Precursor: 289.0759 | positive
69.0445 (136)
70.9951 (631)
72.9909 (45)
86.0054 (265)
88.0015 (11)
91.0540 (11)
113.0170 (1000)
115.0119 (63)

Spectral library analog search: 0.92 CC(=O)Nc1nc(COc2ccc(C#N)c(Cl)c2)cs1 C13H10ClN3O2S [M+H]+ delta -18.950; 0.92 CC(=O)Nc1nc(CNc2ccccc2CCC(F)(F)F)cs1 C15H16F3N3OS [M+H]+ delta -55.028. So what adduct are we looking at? [M+H]+. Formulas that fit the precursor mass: C13H12N4O2S (+1.8 ppm), C11H14FN2O4P (+3.8 ppm), C11H17N2O3PS (-3.9 ppm), C9H12N4O7 (-6.9 ppm); 48 CHNOPSFCl formulas within 10 ppm. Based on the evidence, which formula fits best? C13H12N4O2S. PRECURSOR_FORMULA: C13H13N4O2S+. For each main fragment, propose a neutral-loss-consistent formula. 113.0170 C4H5N2S+; 86.0054 C3H4NS+. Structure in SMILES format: CC(=O)Nc1nc(Cn2ccc(C)c(C#N)c2=O)cs1. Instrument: Bruker timsTOF Pro 2. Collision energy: 60 eV. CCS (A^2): 167.4.
